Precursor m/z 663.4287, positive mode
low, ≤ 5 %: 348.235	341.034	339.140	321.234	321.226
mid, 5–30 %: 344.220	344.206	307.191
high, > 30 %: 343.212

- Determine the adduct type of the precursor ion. [2M+Na]+
- Formula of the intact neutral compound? C17H28N4O2
- Write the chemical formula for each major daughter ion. 343.212 C17H28N4NaO2+
- Instrument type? Bruker timsTOF Pro 2
- Which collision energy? stepped 20/40/60 eV
- Collision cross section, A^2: 257.6
